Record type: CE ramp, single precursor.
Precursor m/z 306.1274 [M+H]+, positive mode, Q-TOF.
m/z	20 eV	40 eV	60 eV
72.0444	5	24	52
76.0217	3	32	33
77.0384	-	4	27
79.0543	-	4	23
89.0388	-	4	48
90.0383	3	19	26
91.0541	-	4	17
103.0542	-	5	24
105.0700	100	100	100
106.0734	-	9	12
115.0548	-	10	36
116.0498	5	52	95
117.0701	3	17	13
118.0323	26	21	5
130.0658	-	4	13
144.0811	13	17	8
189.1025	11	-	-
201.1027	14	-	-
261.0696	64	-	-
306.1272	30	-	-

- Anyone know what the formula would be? C15H19N3O2S
- Compound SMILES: c1ccccc1C(C)Cc1nnc(SCC(=O)N(C)C)o1
